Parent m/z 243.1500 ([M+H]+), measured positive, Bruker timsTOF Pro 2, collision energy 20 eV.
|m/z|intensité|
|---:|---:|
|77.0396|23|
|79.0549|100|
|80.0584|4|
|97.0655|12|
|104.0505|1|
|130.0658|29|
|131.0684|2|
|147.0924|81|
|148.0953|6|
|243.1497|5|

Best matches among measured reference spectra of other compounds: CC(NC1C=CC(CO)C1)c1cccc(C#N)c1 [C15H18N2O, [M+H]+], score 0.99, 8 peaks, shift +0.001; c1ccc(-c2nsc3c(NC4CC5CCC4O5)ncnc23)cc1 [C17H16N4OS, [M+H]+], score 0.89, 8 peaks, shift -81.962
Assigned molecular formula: C15H18N2O
Precursor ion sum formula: C15H19N2O+
Are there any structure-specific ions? 77.0396 = phenyl
Detected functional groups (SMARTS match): alcohol; secondary amine; nitrile; benzene ring
Structural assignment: CC(NC1C=CC(CO)C1)c1ccc(C#N)cc1
Which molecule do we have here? 4-(1-{[(1S,4R)-4-(hydroxymethyl)cyclopent-2-en-1-yl]amino}ethyl)benzonitrile
